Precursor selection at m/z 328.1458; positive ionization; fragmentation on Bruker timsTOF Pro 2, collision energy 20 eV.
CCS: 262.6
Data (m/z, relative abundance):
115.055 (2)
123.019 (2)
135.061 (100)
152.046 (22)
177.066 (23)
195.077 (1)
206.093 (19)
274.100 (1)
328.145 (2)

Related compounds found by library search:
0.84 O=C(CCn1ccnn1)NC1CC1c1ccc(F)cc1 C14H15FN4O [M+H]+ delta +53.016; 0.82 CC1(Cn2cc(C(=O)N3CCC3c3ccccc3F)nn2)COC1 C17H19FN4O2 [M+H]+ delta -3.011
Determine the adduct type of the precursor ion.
[M+H]+
MONOISOTOPIC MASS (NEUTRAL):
327.1383
Molecular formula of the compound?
C18H18FN3O2
Deduce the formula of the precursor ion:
C18H19FN3O2+
Unsaturation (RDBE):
11
Common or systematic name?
2-(cyclopropylmethoxy)-5-[2-(2-fluorophenyl)azetidine-1-carbonyl]pyrazine
Identify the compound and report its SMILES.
O=C(c1cnc(OCC2CC2)cn1)N1CCC1c1ccccc1F
